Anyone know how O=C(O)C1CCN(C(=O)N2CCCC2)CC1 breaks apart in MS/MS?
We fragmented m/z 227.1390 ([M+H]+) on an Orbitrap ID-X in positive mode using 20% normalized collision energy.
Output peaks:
M/Z	rel. int. [%]	assignment
55.054	4	C4H7+
72.080	5	C4H10N+
98.060	100	C5H8NO+
112.075	33	C6H10NO+
156.065	13	C7H10NO3+
209.128	3	C11H17N2O2+
227.139	32	C11H19N2O3+
